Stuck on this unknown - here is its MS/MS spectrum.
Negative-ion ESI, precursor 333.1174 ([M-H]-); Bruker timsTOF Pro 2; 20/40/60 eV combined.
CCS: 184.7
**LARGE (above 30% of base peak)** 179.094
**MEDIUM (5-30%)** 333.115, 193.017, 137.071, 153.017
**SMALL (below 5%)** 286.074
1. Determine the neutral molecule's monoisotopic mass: 334.1241
2. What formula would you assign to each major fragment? 179.094 C8H11N4O-, 153.017 C8H3F2O-, 137.071 C7H9N2O-
3. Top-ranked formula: C16H16F2N4O2
4. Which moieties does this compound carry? amide; benzene ring; pyrrolidine; pyrimidine; aryl fluoride
5. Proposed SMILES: c1(N)nc(O)cc(C2CCN(C(=O)Cc3cccc(F)c3F)C2)n1
